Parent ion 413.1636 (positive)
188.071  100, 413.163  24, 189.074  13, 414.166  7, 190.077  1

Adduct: [M+H]+
Formula: C23H25ClN2O3
Precursor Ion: C23H26ClN2O3+
Fragments: 188.071 C11H10NO2+
Groups: amide; lactam; benzene ring; aryl chloride
Smiles: C(NC(=O)c1ccc2c(c1)CCC(=O)N2C)C1(c2ccccc2Cl)CCOCC1
Instrument: Bruker timsTOF Pro 2
Collision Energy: 20 eV
Ccs: 200.1
